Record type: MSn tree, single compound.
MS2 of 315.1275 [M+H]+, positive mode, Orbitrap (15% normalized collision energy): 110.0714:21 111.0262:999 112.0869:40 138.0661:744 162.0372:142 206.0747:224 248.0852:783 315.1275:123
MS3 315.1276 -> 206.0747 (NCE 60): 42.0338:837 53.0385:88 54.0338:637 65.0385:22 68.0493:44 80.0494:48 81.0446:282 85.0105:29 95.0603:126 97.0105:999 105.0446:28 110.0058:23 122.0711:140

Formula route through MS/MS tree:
C16H19N4OS+ -(C6H7NO)-> C10H12N3S+
Molecular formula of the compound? C16H18N4OS. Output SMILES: c1ccn(C(CC(=O)Nc2c(C)n[nH]c2C)c2ccsc2)c1. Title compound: EiM08-39301.
